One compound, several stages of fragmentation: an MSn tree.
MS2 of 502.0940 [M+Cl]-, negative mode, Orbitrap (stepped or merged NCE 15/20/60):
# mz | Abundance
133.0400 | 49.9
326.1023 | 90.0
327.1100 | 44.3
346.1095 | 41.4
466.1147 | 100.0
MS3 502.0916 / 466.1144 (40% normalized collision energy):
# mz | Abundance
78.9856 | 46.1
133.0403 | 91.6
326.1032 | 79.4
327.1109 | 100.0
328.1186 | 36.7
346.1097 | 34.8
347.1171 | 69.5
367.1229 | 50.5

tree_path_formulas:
C20H20ClF3N5O3S-, minus ClH gives C20H19F3N5O3S-
1. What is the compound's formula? C20H20F3N5O3S
2. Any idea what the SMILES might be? CN(c1cccc(CNc2nc(Nc3ccc(O)cc3)ncc2C(F)(F)F)c1)S(C)(=O)=O
